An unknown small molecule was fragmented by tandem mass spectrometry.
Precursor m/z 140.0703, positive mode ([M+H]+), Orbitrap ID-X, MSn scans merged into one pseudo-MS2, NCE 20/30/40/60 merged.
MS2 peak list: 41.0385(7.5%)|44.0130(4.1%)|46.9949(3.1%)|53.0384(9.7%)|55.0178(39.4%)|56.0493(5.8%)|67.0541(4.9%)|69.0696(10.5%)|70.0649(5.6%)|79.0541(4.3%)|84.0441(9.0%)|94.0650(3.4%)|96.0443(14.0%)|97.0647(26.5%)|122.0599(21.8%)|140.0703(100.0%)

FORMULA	C7H9NO2
SMILES	O=C1CCC2CCC(=O)N12
NAME	Rolziracetam
